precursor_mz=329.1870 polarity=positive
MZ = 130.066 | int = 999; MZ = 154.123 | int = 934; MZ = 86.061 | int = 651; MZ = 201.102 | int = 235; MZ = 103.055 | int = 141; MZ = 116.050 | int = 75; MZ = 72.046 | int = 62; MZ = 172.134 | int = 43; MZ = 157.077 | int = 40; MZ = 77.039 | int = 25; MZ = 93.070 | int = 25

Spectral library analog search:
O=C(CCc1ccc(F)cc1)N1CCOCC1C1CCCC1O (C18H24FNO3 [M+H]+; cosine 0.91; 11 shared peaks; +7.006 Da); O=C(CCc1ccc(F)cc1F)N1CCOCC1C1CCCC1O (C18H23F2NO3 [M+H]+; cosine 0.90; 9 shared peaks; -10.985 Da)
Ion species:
[M+H]+
Determine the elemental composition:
C19H24N2O3
Motif-indicating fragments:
77.039 = phenyl
Top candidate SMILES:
N#Cc1ccc(CCC(=O)N2CCOCC2C2CCCC2O)cc1
Which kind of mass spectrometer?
Bruker timsTOF Pro 2
Which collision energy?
40 eV
Collision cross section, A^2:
175.7
